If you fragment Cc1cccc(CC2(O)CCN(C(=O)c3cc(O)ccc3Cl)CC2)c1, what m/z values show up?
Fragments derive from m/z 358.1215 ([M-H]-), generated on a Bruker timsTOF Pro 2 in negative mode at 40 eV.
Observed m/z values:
Big peaks [30-100%] | 252.0441 [C12H11ClNO3-]; 170.0024 [C7H5ClNO2-]
Mid-size peaks [5-30%] | 216.0675 [C12H10NO3-]; 146.0243 [C8H4NO2-]; 126.9955 [C6H4ClO-]; 105.0711 [C8H9-]
Small peaks [0-5%] | 160.0397 [C9H6NO2-]
